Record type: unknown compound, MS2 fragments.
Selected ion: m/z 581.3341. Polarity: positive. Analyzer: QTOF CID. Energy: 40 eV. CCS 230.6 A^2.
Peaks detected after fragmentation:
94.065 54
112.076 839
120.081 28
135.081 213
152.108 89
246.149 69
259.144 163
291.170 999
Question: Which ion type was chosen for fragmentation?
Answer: [2M+H]+
Question: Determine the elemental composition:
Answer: C16H22N2O3
Question: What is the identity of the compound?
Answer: rac-(3aR,5R,6aR)-N-{[4-(methoxymethyl)phenyl]methyl}-hexahydro-2H-furo[3,2-b]pyrrole-5-carboxamide
Question: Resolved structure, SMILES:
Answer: COCc1ccc(CNC(=O)C2CC3OCCC3N2)cc1
